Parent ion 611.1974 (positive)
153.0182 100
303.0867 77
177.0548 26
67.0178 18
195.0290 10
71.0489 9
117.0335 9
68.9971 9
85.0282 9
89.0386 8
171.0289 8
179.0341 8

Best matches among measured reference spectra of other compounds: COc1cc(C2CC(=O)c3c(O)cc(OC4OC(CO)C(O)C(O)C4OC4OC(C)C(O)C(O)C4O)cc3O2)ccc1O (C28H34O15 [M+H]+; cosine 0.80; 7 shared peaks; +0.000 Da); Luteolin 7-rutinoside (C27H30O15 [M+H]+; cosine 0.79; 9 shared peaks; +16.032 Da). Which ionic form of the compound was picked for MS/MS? [M+H]+. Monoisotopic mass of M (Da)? 610.1898. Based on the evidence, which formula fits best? C28H34O15. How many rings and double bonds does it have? 12. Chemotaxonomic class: Flavonoids / Flavonoid glycosides. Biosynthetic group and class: Shikimates and Phenylpropanoids; Flavonoids. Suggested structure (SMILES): COc1ccc(C2CC(=O)c3c(O)cc(OC4OC(CO)C(O)C(O)C4OC4OC(C)C(O)C(O)C4O)cc3O2)cc1O. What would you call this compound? Neohesperidin. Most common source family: Rutaceae. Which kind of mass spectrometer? Orbitrap ID-X, MSn scans merged into one pseudo-MS2. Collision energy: merged NCE 15/20/40/60.
